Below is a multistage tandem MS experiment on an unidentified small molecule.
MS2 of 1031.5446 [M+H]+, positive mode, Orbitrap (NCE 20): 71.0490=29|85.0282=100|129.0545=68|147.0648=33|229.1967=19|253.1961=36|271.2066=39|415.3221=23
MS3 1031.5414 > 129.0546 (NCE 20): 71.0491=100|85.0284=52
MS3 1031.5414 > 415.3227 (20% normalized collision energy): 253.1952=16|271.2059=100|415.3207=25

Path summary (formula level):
C51H83O21+ -(C45H74O18)-> C6H9O3+
{"formula": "C51H82O21", "class": "Lipids and lipid-like molecules > Steroids and steroid derivatives > Steroidal glycosides", "np_class": "Terpenoids; Steroids", "name": "Pseudoprotodioscin", "smiles": "CC1=C(CCC(C)COC2OC(CO)C(O)C(O)C2O)OC2CC3C4CC=C5CC(OC6OC(CO)C(OC7OC(C)C(O)C(O)C7O)C(O)C6OC6OC(C)C(O)C(O)C6O)CCC5(C)C4CCC3(C)C12", "reported_from": "Smilax china, Dioscorea panthaica, among others"}
